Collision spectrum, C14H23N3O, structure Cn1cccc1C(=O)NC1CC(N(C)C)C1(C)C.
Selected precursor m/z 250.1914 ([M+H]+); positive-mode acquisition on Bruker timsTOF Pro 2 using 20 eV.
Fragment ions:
'108.0453': 94 C6H6NO+, '126.1288': 8 C8H16N+, '162.1291': 6, '169.1347': 2 C9H17N2O+, '188.1085': 2 C12H14NO+, '205.1345': 17 C12H17N2O+, '250.1922': 100 C14H24N3O+
